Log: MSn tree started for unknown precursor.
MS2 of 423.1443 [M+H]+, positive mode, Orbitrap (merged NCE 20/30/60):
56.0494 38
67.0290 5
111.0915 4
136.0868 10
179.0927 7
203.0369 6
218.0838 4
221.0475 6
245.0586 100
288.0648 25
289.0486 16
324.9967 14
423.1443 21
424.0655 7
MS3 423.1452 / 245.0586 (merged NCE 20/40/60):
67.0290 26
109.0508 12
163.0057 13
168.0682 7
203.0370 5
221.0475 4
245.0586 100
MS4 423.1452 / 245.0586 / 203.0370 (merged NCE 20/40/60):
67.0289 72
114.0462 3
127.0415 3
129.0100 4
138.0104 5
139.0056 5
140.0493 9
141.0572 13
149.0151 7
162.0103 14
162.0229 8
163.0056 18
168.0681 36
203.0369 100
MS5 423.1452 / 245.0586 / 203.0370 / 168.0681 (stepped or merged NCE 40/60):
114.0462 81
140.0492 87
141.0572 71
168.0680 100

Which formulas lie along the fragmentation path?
C20H20ClN8O+, minus C8H10N4O gives C12H10ClN4+, minus CH2N2 gives C11H8ClN2+, minus Cl gives C11H8N2+
Candidate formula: C20H19ClN8O
Structure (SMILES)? c1c(-c2ccc(Cl)cc2)nc2nc(C(=O)NN=Cc3c(C)nn(C)c3C)nn2c1C
